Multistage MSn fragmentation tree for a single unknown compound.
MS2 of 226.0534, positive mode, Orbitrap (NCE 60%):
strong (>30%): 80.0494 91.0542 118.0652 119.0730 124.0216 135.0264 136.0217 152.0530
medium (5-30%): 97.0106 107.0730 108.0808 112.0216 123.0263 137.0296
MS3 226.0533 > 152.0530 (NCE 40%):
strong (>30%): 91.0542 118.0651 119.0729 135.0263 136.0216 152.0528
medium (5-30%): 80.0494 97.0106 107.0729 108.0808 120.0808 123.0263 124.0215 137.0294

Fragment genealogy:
C10H12NO3S+ -(C2H2O3)-> C8H10NS+
Q: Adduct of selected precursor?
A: [M+H]+
Q: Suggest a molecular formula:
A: C10H11NO3S
Q: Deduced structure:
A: O=C(O)CN1C(=O)CCCc2sccc21
